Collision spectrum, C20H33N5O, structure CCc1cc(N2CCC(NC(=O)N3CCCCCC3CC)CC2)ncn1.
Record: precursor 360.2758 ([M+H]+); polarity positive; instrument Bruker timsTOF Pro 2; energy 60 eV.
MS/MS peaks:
mass: 233.1403 190.1349 136.0878 218.1174 109.0771
rel_int: 100 46 38 11 3
annotation: [C12H17N4O+] [C11H16N3+] [C7H10N3+] [C11H14N4O+] [C6H9N2+]
CCS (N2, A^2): 197.2
